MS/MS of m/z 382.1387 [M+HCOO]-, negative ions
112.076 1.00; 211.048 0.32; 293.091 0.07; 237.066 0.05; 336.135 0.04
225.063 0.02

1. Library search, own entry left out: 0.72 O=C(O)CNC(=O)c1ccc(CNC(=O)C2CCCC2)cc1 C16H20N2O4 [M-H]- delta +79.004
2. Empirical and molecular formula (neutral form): C17H18F3N3O
3. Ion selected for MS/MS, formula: C18H19F3N3O3-
4. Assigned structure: CNC(=O)C1(C)CCN(c2ccnc3cc(C(F)(F)F)ccc23)C1
5. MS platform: Bruker timsTOF Pro 2
6. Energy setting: 40 eV
7. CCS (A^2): 187.6
